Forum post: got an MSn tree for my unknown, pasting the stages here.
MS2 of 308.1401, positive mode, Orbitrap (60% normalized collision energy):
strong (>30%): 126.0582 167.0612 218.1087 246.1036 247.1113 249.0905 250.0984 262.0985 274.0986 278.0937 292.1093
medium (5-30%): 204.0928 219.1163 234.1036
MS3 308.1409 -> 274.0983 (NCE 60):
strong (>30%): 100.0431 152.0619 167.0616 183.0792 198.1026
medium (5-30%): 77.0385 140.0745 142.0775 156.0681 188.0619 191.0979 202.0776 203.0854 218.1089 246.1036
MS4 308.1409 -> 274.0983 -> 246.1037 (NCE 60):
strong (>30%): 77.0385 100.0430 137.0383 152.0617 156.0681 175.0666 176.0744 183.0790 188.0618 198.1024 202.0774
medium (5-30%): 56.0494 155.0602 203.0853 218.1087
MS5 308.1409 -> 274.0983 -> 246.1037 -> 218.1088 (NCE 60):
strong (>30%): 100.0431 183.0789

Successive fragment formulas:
C15H19FN3O3+ -(CH6O)-> C14H13FN3O2+ -(CO)-> C13H13FN3O+ -(CO)-> C12H13FN3+
Precursor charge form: [M+H]+. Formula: C15H18FN3O3. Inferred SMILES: CCc1ncnc(Nc2cc(OC)c(OC)c(OC)c2)c1F.
